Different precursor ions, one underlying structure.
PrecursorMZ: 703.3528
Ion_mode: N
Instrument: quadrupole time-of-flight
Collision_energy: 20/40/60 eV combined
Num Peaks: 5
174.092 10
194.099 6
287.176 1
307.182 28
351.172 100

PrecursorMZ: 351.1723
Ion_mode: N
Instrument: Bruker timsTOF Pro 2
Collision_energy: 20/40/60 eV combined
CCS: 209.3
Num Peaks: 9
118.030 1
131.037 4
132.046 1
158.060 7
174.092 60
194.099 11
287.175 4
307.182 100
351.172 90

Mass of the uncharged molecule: 352.1800 from 703.3528 as [2M-H]-; 352.1796 from 351.1723 as [M-H]-.
Question: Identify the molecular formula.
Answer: C18H25FN2O4
Question: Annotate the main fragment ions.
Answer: from the [2M-H]- precursor, 351.172 C18H24FN2O4-, 307.182 C17H24FN2O2-, 194.099 C11H13FNO-, 174.092 C11H12NO-
Question: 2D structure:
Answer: CC(C)CC(=O)Nc1ccc(C(=O)NC(CC(C)C)C(=O)O)cc1F
